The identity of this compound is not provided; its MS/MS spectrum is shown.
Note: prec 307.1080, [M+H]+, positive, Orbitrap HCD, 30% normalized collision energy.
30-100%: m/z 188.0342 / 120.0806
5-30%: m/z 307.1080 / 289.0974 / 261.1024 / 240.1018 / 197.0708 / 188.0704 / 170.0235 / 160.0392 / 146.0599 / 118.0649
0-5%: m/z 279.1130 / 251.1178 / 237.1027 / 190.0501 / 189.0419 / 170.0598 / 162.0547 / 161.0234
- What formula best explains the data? C18H14N2O3
- Propose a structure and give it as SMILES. N#CC(=Cc1ccc(O)c(O)c1)C(=O)N1CCc2ccccc21
- Exam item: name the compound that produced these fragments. Tyrphostin AG 528
